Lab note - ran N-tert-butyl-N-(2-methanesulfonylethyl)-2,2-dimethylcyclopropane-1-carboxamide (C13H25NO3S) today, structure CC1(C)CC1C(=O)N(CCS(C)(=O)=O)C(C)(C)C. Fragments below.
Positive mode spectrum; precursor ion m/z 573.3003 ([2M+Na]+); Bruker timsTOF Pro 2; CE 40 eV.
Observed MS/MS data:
strong (>30%): 298.1458
medium (5-30%): 140.1075 196.1701
weak (<5%): 202.0879 242.0828
Collision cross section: 235.6
